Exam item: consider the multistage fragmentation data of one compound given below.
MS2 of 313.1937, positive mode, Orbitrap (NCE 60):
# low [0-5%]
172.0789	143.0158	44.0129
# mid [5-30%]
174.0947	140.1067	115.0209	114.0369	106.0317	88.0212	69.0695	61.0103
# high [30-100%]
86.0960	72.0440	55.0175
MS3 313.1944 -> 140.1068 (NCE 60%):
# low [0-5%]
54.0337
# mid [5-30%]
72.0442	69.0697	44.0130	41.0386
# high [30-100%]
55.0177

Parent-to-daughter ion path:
C16H29N2O2S+ -(C8H15NOS)-> C8H14NO+
Q: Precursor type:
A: [M+H]+
Q: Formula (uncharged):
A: C16H28N2O2S
Q: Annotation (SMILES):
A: O=C(CCSCCC(=O)NC1CCCC1)NC1CCCC1
